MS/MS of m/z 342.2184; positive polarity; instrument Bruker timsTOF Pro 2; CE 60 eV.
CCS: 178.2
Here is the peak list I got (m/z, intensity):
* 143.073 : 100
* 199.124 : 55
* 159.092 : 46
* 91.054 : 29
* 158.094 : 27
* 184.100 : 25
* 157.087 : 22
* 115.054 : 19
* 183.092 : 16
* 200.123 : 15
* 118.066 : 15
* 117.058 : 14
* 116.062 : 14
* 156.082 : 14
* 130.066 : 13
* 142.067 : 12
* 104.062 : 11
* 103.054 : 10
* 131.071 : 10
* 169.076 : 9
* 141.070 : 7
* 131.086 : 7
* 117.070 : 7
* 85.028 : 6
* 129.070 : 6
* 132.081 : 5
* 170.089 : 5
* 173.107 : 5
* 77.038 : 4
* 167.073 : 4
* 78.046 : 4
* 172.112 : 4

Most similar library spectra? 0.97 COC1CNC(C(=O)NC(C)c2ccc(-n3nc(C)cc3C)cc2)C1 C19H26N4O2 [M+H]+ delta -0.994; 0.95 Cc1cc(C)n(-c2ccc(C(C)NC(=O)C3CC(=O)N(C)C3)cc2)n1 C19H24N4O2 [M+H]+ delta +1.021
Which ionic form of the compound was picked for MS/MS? [M+H]+
Neutral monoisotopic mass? 341.2103
Formula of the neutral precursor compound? C20H27N3O2
Key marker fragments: 91.054 = benzyl/tropylium
Functional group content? amide, benzene ring, pyrazole
Known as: N-{1-[4-(3,5-dimethyl-1H-pyrazol-1-yl)phenyl]ethyl}-3-(oxolan-2-yl)propanamide
Structure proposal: Cc1cc(C)n(-c2ccc(C(C)NC(=O)CCC3CCCO3)cc2)n1
